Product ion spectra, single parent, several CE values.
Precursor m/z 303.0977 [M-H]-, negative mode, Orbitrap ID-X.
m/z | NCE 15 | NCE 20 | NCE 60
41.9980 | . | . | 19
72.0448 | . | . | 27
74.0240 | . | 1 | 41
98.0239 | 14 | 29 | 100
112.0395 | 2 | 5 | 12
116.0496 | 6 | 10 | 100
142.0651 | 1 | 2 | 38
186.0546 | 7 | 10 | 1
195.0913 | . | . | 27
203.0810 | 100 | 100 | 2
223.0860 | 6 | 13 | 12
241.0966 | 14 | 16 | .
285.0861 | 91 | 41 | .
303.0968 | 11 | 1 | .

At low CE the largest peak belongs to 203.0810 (C11H11N2O2-); by high CE, 116.0496 (C8H6N-) is largest.
- Assigned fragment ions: 285.0861 C15H13N2O4-; 241.0966 C14H13N2O2-; 223.0860 C14H11N2O-; 203.0810 C11H11N2O2-; 195.0913 C13H11N2-; 142.0651 C10H8N-; 116.0496 C8H6N-; 112.0395 C5H6NO2-
- What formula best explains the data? C15H16N2O5
- Is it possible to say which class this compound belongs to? Organic acids and derivatives > Carboxylic acids and derivatives > Amino acids, peptides, and analogues
- Natural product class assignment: Amino acids and Peptides; Small peptides
- Putative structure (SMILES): O=C(O)CCC(=O)NC(Cc1c[nH]c2ccccc12)C(=O)O
- State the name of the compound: N-(3-carboxypropanoyl)tryptophan
